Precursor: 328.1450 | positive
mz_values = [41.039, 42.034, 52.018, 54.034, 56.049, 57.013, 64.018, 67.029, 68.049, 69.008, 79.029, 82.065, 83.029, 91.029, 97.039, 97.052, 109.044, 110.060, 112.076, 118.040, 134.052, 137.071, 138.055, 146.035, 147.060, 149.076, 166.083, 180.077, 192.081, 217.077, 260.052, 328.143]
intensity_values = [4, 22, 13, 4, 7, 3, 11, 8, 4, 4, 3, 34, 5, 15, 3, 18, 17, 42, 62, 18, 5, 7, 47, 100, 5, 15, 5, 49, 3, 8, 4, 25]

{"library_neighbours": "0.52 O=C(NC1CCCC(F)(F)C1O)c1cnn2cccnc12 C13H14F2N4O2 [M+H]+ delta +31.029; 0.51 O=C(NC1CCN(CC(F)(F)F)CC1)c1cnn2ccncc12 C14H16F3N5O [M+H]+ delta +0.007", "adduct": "[M+H]+", "candidate_formulas": "C18H18FN3O2 (-1.8 ppm), C11H18FN9S (-3.9 ppm), C12H23ClFN3O4 (+4.9 ppm); 23 CHNOPSFCl formulas within 5 ppm", "formula": "C18H18FN3O2", "smiles": "CCc1nc(C)c(-c2nc(C3(c4cc(F)ccc4C)CC3)no2)o1", "instrument": "Orbitrap ID-X, MSn scans merged into one pseudo-MS2", "collision_energy": "merged NCE 20/30/40/60"}
